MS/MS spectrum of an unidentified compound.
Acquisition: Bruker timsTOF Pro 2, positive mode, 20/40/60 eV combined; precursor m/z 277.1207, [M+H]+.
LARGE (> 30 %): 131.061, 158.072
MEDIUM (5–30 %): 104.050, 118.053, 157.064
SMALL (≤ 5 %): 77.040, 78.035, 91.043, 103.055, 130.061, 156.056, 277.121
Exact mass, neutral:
276.1123
Precursor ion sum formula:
C15H13N6+
Which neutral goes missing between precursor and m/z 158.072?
C6H5N3
What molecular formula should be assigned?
C15H12N6
Canonical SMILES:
N#Cc1ccc(NCc2cccnc2-n2cccn2)nc1
